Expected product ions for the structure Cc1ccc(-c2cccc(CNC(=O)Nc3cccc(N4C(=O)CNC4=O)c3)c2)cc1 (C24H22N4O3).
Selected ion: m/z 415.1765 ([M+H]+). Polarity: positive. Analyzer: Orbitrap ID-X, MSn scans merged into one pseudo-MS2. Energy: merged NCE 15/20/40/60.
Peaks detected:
strong (>30%): 165.0699 [C13H9+] 166.0778 [C13H10+] 181.1012 [C14H13+]
medium (5-30%): 115.0542 147.0552 [C8H7N2O+] 164.0621 [C13H8+] 173.0347 [C9H5N2O2+] 204.0768 [C10H10N3O2+] 230.0561 [C11H8N3O3+]
weak (<5%): 139.0542 141.0699 178.0778 [C14H10+] 179.0857 [C14H11+] 372.1702 [C23H22N3O2+] 398.1494 [C24H20N3O3+] 415.1762 [C24H23N4O3+]
